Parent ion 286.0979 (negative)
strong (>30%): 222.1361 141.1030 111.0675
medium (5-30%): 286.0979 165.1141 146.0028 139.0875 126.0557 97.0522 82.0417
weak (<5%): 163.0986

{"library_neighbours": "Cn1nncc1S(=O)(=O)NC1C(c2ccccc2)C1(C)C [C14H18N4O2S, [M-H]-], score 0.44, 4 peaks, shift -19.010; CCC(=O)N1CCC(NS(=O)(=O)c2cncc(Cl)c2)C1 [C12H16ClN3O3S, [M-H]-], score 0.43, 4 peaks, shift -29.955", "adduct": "[M-H]-", "formula": "C10H17N5O3S", "rdbe": "5", "smiles": "CNC(=O)C1CCCCN1S(=O)(=O)c1cnnn1C", "instrument": "Bruker timsTOF Pro 2", "collision_energy": "20/40/60 eV combined", "ccs": "159.6"}
